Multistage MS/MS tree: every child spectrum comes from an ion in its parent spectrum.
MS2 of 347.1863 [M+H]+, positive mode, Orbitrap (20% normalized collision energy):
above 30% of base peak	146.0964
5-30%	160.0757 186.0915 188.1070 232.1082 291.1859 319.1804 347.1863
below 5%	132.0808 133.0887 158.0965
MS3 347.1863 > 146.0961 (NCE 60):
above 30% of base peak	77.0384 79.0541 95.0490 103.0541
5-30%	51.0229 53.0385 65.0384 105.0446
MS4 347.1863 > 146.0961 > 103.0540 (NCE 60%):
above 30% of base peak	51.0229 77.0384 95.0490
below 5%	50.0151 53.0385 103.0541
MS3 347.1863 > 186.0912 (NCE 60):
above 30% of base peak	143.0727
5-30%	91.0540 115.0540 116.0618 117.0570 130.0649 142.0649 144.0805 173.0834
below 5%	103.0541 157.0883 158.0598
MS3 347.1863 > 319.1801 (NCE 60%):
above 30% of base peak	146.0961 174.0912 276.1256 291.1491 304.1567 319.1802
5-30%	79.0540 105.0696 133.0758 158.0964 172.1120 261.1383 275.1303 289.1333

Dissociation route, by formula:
C21H23N4O+ -(N2)-> C21H23N2O+
formula: C21H22N4O
smiles: CCc1ccc(-n2nnc(C(=O)N3CCCc4ccccc43)c2C)cc1
